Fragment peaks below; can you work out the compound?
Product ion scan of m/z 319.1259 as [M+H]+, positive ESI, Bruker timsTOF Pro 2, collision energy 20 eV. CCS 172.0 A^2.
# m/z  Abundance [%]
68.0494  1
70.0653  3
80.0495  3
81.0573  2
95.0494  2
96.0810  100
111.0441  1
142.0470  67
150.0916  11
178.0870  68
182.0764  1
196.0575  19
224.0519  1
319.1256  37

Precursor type [M+H]+; M(neutral) = 319.1259 - 1.0073 = 318.1186 Da.
54 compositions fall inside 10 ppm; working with C17H16F2N2O2 (+2.0 ppm; RDBE 10).
Fragment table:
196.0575 C10H8F2NO+, loss of C7H9NO
178.0870 C10H12NO2+, loss of C7H5F2N
150.0916 C9H12NO+, loss of C8H5F2NO
142.0470 C7H6F2N+, loss of C10H11NO2
96.0810 C6H10N+, loss of C11H7F2NO2
Explained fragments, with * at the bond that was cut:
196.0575 *C1CC(=O)N(c2ccc(F)c(F)c2)C1
178.0870 *C(=O)CC(*)C(=O)N(CC#C)C1CC1
142.0470 *CN(*)c1ccc(F)c(F)c1
96.0810 *N(CC#C)C1CC1
Conclusion: N-cyclopropyl-1-(3,4-difluorophenyl)-5-oxo-N-(prop-2-yn-1-yl)pyrrolidine-3-carboxamide, C17H16F2N2O2, C#CCN(C(=O)C1CC(=O)N(c2ccc(F)c(F)c2)C1)C1CC1.
